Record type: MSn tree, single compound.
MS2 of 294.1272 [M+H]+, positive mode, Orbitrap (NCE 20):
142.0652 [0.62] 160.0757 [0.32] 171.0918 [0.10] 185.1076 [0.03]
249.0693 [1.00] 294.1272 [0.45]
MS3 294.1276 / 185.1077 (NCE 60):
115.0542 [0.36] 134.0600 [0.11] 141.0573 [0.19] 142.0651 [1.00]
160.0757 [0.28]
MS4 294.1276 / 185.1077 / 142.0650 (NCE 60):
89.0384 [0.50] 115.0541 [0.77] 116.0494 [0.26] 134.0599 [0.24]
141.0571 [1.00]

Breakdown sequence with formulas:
C14H20N3O2S+, minus C2H7NO2S gives C12H13N2+, minus C2H5N gives C10H8N+
Formula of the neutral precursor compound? C14H19N3O2S
Compound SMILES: CN(C)S(=O)(=O)CCNCc1cccc2cccnc12
